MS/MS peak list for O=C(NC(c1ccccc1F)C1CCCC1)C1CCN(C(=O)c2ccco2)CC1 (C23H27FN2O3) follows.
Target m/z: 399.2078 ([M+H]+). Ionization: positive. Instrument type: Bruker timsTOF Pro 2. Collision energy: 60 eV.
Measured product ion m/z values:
109.045 [100] C7H6F+ / 95.013 [33] C5H3O2+ / 135.061 [11] C9H8F+
83.029 [5] / 178.086 [3] C10H12NO2+ / 115.054 [3] C9H7+
81.070 [3] C6H9+ / 124.039 [2] C6H6NO2+
